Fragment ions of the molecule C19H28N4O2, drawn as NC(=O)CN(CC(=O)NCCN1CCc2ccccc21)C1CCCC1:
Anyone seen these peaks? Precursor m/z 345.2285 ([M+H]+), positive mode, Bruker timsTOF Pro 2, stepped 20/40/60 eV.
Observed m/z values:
72.046 4
87.056 13
109.029 4
112.113 8
113.072 26
141.067 4
144.082 3
146.097 13
155.119 33
158.093 14
161.108 7
181.134 12
203.119 8
226.156 29
232.145 10
235.145 15
277.167 17
300.208 49
328.203 5
345.230 100
